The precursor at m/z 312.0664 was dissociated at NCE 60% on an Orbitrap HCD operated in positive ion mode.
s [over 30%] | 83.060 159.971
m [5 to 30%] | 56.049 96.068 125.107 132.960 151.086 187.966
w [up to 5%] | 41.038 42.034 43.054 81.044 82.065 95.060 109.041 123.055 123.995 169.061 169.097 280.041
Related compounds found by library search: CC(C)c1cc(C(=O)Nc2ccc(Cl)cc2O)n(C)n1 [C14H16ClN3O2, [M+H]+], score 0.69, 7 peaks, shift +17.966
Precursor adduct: [M+H]+
Exact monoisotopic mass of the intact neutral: 311.0592
Assigned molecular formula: C14H15Cl2N3O
Major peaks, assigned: 187.966 C7H4Cl2NO+, 159.971 C6H4Cl2N+, 151.086 C8H11N2O+, 125.107 C7H13N2+, 123.995 C6H3ClN+, 96.068 C5H8N2+, 83.060 C4H7N2+, 41.038 C3H5+
Tentative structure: CCCc1cc(C(=O)Nc2cccc(Cl)c2Cl)n(C)n1
Known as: N-(2,3-dichlorophenyl)-2-methyl-5-propylpyrazole-3-carboxamide
